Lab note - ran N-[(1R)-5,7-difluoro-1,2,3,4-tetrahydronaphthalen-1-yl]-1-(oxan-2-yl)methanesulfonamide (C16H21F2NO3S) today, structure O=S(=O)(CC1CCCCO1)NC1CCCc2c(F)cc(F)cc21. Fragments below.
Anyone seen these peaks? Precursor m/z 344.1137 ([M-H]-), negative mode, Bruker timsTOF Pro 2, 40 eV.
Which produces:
strong (>30%): 178.055
medium (5-30%): 78.973 79.981
weak (<5%): 63.964 344.113
